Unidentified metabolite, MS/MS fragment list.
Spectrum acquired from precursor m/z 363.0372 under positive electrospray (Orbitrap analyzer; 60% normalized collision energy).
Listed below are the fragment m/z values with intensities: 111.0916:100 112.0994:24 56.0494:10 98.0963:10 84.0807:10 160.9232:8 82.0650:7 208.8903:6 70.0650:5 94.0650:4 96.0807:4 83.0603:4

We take [M+H]+, so the intact neutral weighs 363.0372 - 1.0073 = 362.0299 Da.
The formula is C13H19BrN2O3S (-0.1 ppm, RDBE 5).
Going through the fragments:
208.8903 C4H2BrO3S+, loss of C9H18N2
112.0994 C6H12N2+, loss of C7H8BrO3S
111.0916 C6H11N2+, loss of C7H9BrO3S
98.0963 C6H12N+, loss of C7H8BrNO3S
84.0807 C5H10N+, loss of C8H10BrNO3S
82.0650 C5H8N+, loss of C8H12BrNO3S
56.0494 C3H6N+, loss of C10H14BrNO3S
Substructures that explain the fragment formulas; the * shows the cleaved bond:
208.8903 *S(=O)(=O)c1occc1Br
Verdict: CC1CC(N2CCCC2)CN1S(=O)(=O)c1occc1Br (formula C13H19BrN2O3S).
